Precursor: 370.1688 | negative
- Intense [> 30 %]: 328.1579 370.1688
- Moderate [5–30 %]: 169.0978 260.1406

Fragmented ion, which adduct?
[M-H]-
Formula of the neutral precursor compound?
C19H22FN5O2
What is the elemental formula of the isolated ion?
C19H21FN5O2-
Fragment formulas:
328.1579 C17H19FN5O-; 169.0978 C8H13N2O2-
Suggested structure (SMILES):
CC(=O)NCC(=O)NC1CCN(c2ccc(-c3cccc(F)c3)nn2)CC1
MS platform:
Orbitrap ID-X
Which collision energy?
NCE 20%
